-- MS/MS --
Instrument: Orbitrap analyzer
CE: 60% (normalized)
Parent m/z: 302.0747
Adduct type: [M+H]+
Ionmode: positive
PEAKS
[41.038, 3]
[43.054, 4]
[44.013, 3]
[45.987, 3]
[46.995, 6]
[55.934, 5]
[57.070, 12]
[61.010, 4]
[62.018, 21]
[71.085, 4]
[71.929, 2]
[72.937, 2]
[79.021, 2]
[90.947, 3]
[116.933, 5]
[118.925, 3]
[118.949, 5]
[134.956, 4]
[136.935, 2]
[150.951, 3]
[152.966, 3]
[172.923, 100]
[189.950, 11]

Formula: C13H20BrNO2
Fragments: 189.950 C5H5BrNO2+, 172.923 C5H2BrO2+, 118.949 C3H4Br+, 116.933 C3H2Br+, 71.085 C5H11+, 57.070 C4H9+, 44.013 CH2NO+, 43.054 C3H7+
Diagnostic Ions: 57.070 = butyl cation
Smiles: CC(CCCC(C)C)NC(=O)c1ccc(Br)o1
Name: 5-bromo-N-(6-methylheptan-2-yl)furan-2-carboxamide
